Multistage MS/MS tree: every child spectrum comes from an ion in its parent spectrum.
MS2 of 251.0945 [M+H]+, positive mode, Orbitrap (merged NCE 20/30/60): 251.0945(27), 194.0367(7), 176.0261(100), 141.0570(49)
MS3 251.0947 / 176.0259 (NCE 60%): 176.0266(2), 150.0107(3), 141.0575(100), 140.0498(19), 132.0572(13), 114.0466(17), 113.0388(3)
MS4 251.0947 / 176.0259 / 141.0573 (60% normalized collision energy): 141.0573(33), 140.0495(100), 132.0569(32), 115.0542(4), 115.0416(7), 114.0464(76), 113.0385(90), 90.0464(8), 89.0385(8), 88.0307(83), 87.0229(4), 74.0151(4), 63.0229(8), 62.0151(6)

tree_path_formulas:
C13H16ClN2O+, minus C3H9NO gives C10H7ClN+, minus Cl gives C10H7N+
Give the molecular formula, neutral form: C13H15ClN2O. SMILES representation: CC(O)CNCc1ccc(Cl)c2cccnc12.
